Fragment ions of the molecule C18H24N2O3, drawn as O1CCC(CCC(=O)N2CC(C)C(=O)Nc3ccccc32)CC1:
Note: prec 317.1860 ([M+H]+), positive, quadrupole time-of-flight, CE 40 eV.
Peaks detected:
77.0391; 4% C6H5+ | 79.0548; 6% C6H7+ |
81.0705; 3% C6H9+ | 93.0707; 6% C7H9+ |
94.0662; 9% C6H8N+ | 95.0862; 17% C7H11+ |
97.0657; 4% C6H9O+ | 105.0707; 4% C8H9+ |
121.0768; 100% C7H9N2+ | 123.0810; 5% C8H11O+ |
159.0925; 46% C10H11N2+ | 177.1033; 18% C10H13N2O+
CCS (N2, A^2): 171.3
